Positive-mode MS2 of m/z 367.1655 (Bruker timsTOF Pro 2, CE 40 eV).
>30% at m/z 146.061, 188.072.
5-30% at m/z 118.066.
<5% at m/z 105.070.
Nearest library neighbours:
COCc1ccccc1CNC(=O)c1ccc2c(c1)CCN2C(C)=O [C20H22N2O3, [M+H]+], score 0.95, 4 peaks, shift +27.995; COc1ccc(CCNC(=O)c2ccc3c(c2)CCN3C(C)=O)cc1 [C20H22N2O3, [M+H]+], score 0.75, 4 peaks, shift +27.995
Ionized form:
[M+H]+
Which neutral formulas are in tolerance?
C21H22N2O4 (+0.7 ppm), C9H25F2N6O5P (-2.7 ppm), C17H26F3O3P (+2.9 ppm), C16H22F4N2O3 (+4.3 ppm), C18H32ClFS2 (-9.8 ppm); 81 CHNOPSFCl formulas within 10 ppm
Give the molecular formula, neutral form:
C21H22N2O4
Fragment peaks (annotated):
188.072 C11H10NO2+, 146.061 C9H8NO+, 118.066 C8H8N+
Structure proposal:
c1ccccc1CCN(CC(=O)O)C(=O)c1ccc2c(c1)CCN2C(C)=O
Molecule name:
2-[1-(1-acetyl-2,3-dihydro-1H-indol-5-yl)-N-(2-phenylethyl)formamido]acetic acid
